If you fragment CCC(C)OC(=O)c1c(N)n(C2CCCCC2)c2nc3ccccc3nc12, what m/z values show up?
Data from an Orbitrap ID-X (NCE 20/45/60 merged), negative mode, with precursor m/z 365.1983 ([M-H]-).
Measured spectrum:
182.0589 ... 3
183.0667 ... 4
208.0379 ... 10
209.0458 ... 100
227.0558 ... 8
265.1441 ... 14
291.1235 ... 40
365.1965 ... 77
